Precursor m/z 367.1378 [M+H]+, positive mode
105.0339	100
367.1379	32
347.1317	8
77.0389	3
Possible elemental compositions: C12H23N4O7P (+0.2 ppm), C17H17F3N4O2 (+0.4 ppm), C15H27Cl2F3O2 (-9.6 ppm); 99 CHNOPSFCl formulas within 10 ppm. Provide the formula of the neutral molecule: C17H17F3N4O2. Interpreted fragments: 347.1317 C17H17F2N4O2+; 105.0339 C7H5O+; 77.0389 C6H5+. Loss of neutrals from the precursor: FH (hydrogen fluoride) to 347.1317. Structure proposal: O=C(Cn1ccc(C(F)(F)F)n1)N1CCN(C(=O)c2ccccc2)CC1. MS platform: Bruker timsTOF Pro 2. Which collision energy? 20 eV. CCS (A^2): 173.0.
